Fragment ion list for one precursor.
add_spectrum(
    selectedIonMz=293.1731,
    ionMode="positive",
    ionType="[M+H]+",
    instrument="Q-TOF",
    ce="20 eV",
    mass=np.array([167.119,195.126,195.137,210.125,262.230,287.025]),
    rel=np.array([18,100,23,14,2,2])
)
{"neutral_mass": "292.1648", "formula": "C13H20N6O2", "rdbe": "7", "groups": "methoxy, tertiary amine, pyrrolidine", "smiles": "CCc1nc(CN2CC(OC)CC2c2nc(C)n[nH]2)no1"}
